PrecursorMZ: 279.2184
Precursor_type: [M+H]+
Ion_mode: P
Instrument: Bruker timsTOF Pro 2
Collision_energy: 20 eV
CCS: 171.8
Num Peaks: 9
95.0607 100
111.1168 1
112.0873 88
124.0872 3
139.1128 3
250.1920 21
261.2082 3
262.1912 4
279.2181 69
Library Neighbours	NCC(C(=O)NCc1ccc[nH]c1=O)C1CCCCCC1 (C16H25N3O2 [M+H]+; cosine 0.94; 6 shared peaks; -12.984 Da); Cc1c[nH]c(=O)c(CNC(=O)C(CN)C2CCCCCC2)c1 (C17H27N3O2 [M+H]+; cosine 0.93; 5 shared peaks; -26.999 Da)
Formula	C15H26N4O
Precursor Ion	C15H27N4O+
Fragments	262.1912 C15H24N3O+, 250.1920 C14H24N3O+, 139.1128 C9H15O+, 112.0873 C5H10N3+, 95.0607 C5H7N2+
Name	3-amino-2-cycloheptyl-N-[(1-methyl-1H-imidazol-4-yl)methyl]propanamide
Smiles	Cn1cnc(CNC(=O)C(CN)C2CCCCCC2)c1
